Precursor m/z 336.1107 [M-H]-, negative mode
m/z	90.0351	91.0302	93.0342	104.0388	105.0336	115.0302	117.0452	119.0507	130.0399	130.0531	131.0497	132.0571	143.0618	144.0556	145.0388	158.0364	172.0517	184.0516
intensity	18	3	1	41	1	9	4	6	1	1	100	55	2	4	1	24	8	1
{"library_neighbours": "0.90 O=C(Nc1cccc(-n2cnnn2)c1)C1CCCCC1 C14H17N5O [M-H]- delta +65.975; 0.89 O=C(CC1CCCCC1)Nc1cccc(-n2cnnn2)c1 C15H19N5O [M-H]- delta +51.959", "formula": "C17H15N5O3", "fragments": "131.0497 C9H7O-; 119.0507 C8H7O-; 90.0351 C6H4N-", "smiles": "O=C(CCc1ccc2c(c1)OCO2)Nc1cccc(-n2cnnn2)c1", "name": "3-(1,3-dioxaindan-5-yl)-N-[3-(1H-1,2,3,4-tetrazol-1-yl)phenyl]propanamide", "instrument": "Bruker timsTOF Pro 2", "collision_energy": "60 eV", "ccs": "184.3"}
